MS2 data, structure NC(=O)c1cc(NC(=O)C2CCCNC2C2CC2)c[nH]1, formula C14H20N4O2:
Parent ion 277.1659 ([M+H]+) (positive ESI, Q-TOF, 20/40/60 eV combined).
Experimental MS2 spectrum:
mz,intensity,formula
277.166,60,C14H21N4O2+
260.140,100,C14H18N3O2+
208.108,14,C10H14N3O2+
191.082,71,C10H11N2O2+
152.108,23,C9H14NO+
124.112,9,C8H14N+
109.040,46,C5H5N2O+
107.024,14,C5H3N2O+
81.045,15,C4H5N2+
